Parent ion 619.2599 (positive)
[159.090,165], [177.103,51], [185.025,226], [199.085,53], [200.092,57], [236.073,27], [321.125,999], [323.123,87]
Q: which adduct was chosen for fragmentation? [2M+Na]+. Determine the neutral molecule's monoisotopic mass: 298.1351. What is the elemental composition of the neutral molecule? C14H22N2O3S. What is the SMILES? CC(C)CS(=O)(=O)CC(=O)n1ccccc1=NC(C)C. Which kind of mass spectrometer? Bruker timsTOF Pro 2. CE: 40 eV. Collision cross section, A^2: 249.2.
